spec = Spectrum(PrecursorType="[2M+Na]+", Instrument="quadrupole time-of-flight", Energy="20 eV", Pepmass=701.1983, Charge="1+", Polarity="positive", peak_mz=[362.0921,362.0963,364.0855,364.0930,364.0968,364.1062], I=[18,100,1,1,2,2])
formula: C15H18FN3O3S
precursor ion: C30H36F2N6NaO6S2+
